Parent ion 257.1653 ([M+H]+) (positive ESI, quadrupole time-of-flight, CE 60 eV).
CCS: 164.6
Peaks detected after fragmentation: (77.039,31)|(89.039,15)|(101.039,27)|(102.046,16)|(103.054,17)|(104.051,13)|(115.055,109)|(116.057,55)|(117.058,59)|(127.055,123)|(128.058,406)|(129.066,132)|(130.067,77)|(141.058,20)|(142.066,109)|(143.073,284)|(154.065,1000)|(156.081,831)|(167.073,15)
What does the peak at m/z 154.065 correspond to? C11H8N+
Neutral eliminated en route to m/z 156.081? C5H11NO
Fingerprint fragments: 77.039 = phenyl
Which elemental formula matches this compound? C16H20N2O
What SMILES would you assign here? C(C)C(C)NC(=O)CCc1ccnc2ccccc12
